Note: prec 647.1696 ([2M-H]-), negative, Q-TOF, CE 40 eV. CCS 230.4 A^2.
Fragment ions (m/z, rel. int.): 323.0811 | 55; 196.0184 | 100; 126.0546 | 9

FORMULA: C13H16N4O4S
SMILES: NS(=O)(=O)c1nc(C(=O)NCC(O)C2CC2)n2ccccc12
